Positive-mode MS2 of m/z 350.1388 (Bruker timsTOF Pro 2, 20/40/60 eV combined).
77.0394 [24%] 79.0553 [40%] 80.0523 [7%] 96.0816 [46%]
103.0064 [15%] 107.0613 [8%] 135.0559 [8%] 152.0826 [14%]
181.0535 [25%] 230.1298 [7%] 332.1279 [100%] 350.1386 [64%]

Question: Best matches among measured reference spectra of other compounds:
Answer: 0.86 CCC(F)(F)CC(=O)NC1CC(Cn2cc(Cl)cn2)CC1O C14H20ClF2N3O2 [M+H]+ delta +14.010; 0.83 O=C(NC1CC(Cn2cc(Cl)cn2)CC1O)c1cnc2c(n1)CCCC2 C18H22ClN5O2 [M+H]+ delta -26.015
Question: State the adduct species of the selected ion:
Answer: [M+H]+
Question: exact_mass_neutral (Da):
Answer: 349.1306
Question: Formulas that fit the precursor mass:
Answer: C10H24FN3O7S (-1.1 ppm), C16H20ClN5O2 (+2.8 ppm), C9H22F3N7S2 (-4.3 ppm); 72 CHNOPSFCl formulas within 10 ppm
Question: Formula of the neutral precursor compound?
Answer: C16H20ClN5O2
Question: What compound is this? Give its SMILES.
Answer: C1C(Cn2cc(Cl)cn2)CC(NC(=O)CCc2cncnc2)C1O
